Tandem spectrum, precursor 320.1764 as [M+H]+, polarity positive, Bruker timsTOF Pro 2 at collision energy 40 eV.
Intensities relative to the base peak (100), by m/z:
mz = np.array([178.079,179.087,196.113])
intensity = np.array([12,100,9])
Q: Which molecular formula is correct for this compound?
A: C20H21N3O
Q: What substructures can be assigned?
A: amide, benzene ring, imidazole
Q: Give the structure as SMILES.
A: CCC(=O)NCc1ccccc1-c1ccc(Cn2ccnc2)cc1
